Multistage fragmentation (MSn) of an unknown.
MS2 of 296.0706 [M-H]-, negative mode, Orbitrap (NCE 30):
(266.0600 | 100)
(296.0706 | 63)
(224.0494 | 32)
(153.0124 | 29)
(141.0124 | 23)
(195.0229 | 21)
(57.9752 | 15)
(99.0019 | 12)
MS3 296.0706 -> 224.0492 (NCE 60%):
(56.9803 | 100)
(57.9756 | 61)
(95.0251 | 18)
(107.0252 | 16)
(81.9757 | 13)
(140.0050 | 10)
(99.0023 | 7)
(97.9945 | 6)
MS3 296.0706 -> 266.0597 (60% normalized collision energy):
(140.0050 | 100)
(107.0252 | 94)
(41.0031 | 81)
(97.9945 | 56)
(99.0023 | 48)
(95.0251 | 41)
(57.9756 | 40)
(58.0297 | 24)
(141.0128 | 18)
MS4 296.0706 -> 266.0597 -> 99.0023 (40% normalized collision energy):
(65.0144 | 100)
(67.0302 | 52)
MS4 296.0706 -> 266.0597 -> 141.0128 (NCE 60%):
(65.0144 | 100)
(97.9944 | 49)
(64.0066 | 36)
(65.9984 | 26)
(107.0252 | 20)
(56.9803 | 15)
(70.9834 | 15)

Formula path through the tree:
C12H14N3O4S- -(C3H4O2)-> C9H10N3O2S-
C12H14N3O4S- -(CH2O)-> C11H12N3O3S- -(C8H9NO3)-> C3H3N2S-
C12H14N3O4S- -(CH2O)-> C11H12N3O3S- -(C6H7NO2)-> C5H5N2OS-
{"formula": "C12H15N3O4S", "smiles": "CC(=O)N1CC(C(=O)Nc2ncc(C3(O)COC3)s2)C1"}
